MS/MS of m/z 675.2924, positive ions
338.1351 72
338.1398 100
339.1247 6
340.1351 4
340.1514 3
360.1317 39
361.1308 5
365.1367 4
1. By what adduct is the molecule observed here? [2M+H]+
2. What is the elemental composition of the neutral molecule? C19H19N3O3
3. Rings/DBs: 12
4. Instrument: Bruker timsTOF Pro 2
5. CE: 40 eV
6. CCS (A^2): 261.3
